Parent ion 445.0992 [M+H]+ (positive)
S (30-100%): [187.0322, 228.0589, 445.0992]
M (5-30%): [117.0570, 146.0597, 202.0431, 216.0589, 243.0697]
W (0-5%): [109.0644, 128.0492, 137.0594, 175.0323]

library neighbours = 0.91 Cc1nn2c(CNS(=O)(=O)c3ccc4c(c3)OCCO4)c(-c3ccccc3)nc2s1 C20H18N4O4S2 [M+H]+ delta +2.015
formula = C20H20N4O4S2
rdbe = 13
groups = methoxy, sulfonamide, benzene ring, imidazole
name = 2,5-DIMETHOXY-N-({2-METHYL-6-PHENYLIMIDAZO[2,1-B][1,3,4]THIADIAZOL-5-YL}METHYL)BENZENE-1-SULFONAMIDE
smiles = COc1ccc(OC)c(S(=O)(=O)NCc2c(-c3ccccc3)nc3sc(C)nn23)c1
instrument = Orbitrap ID-X
collision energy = stepped or merged NCE 20/30/45/60
